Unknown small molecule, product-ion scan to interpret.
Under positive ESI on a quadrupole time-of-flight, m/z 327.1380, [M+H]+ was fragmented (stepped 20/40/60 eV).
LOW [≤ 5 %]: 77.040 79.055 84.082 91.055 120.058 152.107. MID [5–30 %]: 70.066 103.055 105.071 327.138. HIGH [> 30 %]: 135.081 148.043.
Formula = C15H22N2O4S
Groups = amide, methoxy, sulfonamide, benzene ring, pyrrolidine
Smiles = COc1ccc(CCNC(=O)C2CCCN2S(C)(=O)=O)cc1
